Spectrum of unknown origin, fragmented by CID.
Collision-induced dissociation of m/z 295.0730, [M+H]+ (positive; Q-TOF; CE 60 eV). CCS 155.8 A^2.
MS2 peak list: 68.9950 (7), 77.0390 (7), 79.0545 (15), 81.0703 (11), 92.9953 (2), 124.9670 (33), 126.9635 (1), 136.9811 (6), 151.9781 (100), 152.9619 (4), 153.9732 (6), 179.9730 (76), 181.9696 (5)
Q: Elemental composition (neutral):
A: C11H13F3N2O2S
Q: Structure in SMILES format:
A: O=C(NCC1CCCCO1)c1ncsc1C(F)(F)F
